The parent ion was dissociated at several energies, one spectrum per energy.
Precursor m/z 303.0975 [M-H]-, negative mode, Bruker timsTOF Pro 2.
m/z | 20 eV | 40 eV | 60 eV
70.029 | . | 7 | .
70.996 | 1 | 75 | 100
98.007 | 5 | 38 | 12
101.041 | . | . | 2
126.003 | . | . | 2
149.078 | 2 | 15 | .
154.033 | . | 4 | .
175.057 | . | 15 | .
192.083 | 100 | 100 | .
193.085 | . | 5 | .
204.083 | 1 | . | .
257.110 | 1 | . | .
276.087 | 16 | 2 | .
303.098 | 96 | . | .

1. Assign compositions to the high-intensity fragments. 276.087 C15H15FNOS-; 192.083 C11H11FNO-; 175.057 C11H8FO-; 149.078 C10H10F-; 98.007 C4H4NS-
2. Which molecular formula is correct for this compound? C16H17FN2OS
3. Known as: 3-(4-fluorophenyl)-N-[(4-methyl-1,3-thiazol-5-yl)methyl]cyclobutane-1-carboxamide
4. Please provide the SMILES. Cc1ncsc1CNC(=O)C1CC(c2ccc(F)cc2)C1
